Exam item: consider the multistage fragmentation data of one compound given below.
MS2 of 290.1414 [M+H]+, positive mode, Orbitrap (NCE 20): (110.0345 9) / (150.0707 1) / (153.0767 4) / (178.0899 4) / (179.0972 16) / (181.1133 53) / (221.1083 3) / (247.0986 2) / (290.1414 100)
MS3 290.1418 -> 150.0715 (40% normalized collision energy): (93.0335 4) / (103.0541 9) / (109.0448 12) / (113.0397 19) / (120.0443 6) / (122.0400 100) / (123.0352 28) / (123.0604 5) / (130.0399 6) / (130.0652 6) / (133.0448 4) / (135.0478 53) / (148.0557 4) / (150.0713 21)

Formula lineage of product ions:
C14H17FN5O+ -(C5H8N4O)-> C9H9FN+
1. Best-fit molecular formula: C14H16FN5O
2. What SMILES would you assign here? O=C(Cn1cncn1)N1CCN(c2ccccc2F)CC1
